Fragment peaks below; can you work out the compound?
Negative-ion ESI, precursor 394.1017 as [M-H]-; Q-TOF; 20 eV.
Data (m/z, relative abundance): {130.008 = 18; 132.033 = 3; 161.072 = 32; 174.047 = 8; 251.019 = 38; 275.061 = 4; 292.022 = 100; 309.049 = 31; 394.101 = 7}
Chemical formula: C16H21N5O3S2
Putative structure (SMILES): CCOc1ccccc1Nc1nnc(SCC(=O)NC(=O)NC(C)C)s1
